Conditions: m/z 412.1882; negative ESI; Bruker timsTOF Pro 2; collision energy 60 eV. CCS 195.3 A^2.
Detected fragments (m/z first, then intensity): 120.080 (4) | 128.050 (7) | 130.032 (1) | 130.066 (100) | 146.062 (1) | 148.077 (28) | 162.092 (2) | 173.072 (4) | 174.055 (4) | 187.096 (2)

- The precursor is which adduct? [M+HCOO]-
- Assigned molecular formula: C21H25N3O3
- Suggested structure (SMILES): CN(C)C(=O)c1cccc(CCNC(=O)NC2c3ccccc3CC2O)c1
